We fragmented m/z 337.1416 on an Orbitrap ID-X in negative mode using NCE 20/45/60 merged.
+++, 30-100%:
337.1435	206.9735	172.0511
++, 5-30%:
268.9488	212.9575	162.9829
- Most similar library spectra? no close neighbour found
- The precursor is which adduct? [M-H]-
- If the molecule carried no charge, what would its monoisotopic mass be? 338.1491
- Empirical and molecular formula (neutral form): C17H18N6O2
- Structure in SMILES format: Cc1nc2ccc(NC(=O)c3cc(N4CCOCC4)ncn3)cc2[nH]1
- Identified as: N-(2-methyl-1H-1,3-benzodiazol-5-yl)-6-(morpholin-4-yl)pyrimidine-4-carboxamide
